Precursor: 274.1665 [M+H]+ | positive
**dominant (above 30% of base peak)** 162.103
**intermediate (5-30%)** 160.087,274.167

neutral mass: 273.1590
candidate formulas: C14H19N5O (+1.0 ppm), C14H27NS2 (+2.7 ppm), C13H24ClN3O (-5.7 ppm), C13H23NO5 (+5.9 ppm); 9 CHNOPSFCl formulas within 10 ppm
formula: C14H19N5O
groups: lactam; tertiary amine; pyridine; piperazine; pyrazole
smiles: Cc1nn(C)c2ncc(CN3CC(=O)NC(C)C3)cc12
instrument: Bruker timsTOF Pro 2
collision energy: 20 eV
ccs: 169.6
